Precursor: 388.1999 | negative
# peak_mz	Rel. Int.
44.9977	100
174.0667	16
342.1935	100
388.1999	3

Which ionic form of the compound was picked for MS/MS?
[M+HCOO]-
Possible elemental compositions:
C9H27FN9O2P (+2.2 ppm), C18H25N5O2 (+2.5 ppm), C14H30FNO7 (+3.1 ppm); 14 CHNOPSFCl formulas within 5 ppm
From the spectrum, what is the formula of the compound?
C18H25N5O2
What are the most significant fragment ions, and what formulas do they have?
342.1935 C18H24N5O2-, 174.0667 C9H8N3O-
What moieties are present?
tertiary amine, urea, benzene ring, piperidine
Annotated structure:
c1(NC(=O)NCCC2CCN(C)CC2)cccc(-c2noc(C)n2)c1
Instrument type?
Orbitrap ID-X
CE:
NCE 15
